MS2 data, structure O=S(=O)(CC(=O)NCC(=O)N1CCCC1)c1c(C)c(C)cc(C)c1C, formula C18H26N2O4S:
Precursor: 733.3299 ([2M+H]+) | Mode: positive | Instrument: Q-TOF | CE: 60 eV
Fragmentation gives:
72.0811 100 C4H10N+
153.1033 47 C8H13N2O+
129.1030 34 C6H13N2O+
112.0762 20 C6H10NO+
268.0994 17 C13H18NO3S+
134.1095 15 C10H14+
233.0587 9 C8H13N2O4S+
169.0977 6 C8H13N2O2+
197.0632 4 C10H13O2S+
204.1401 4
84.0816 3 C5H10N+
296.0957 3 C14H18NO4S+
Collision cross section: 274.8
